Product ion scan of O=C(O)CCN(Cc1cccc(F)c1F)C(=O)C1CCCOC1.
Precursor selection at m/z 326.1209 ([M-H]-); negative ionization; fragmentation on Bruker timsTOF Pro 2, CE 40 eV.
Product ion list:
strong (>30%): 149.0281 113.0213
medium (5-30%): 120.0261 93.0160
weak (<5%): 100.0188 234.0958
